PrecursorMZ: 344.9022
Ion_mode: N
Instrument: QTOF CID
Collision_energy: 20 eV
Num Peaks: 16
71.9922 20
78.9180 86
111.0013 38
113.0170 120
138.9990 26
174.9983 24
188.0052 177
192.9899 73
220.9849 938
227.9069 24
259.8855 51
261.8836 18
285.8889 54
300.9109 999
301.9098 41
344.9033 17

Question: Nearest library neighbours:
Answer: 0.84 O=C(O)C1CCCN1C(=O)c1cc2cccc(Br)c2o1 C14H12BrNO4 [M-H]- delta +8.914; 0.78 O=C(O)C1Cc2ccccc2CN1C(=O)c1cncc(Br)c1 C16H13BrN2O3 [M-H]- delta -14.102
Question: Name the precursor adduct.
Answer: [M-H]-
Question: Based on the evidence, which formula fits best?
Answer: C10H7BrN2O3S2
Question: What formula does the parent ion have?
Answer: C10H6BrN2O3S2-
Question: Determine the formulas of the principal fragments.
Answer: 300.9109 C9H6BrN2OS2-; 220.9849 C9H5N2OS2-; 192.9899 C8H5N2S2-; 113.0170 C4H5N2S-; 111.0013 C4H3N2S-; 78.9180 Br-
Question: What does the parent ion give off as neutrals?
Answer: CO2 (carbon dioxide) to 300.9109
Question: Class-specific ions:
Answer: 78.9180 = bromide
Question: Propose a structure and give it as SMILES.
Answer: O=C(O)c1csc(CNC(=O)c2ccc(Br)s2)n1
Question: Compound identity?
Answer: 2-{[(5-bromothiophen-2-yl)formamido]methyl}-1,3-thiazole-4-carboxylic acid
